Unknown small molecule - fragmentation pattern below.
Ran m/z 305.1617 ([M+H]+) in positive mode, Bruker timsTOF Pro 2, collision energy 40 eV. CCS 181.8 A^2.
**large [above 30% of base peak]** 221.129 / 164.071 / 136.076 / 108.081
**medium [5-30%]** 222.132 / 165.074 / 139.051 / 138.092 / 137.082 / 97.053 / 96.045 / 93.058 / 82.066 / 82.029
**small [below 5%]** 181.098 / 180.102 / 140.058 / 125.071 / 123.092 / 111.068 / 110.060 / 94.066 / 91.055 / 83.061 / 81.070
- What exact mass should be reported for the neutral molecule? 304.1535
- Ion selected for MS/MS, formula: C15H21N4O3+
- List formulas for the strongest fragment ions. 221.129 C12H17N2O2+, 164.071 C9H10NO2+, 136.076 C8H10NO+, 108.081 C7H10N+, 82.066 C5H8N+
- Interpret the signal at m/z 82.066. C5H8N+
- From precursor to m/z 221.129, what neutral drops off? C3H4N2O
- Formula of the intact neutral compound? C15H20N4O3
- What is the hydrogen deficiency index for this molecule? 8
- Annotated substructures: amide
- Chemical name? 2-(cyclopropylmethyl)-4-methyl-N-[2-(3-methyl-1,2,4-oxadiazol-5-yl)propan-2-yl]-1,3-oxazole-5-carboxamide
- Identify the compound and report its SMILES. Cc1noc(C(C)(C)NC(=O)c2oc(CC3CC3)nc2C)n1
